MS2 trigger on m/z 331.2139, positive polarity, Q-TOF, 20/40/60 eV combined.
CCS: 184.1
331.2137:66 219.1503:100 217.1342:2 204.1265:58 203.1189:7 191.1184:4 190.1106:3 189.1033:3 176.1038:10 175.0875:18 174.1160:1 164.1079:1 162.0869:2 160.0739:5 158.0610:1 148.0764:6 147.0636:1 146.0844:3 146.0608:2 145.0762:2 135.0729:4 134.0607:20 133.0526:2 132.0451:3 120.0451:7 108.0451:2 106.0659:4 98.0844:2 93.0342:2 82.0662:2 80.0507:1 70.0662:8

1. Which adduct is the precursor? [M+H]+
2. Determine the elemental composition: C18H26N4O2
3. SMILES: CCOc1ccccc1N1CCN(Cc2noc(C(C)C)n2)CC1
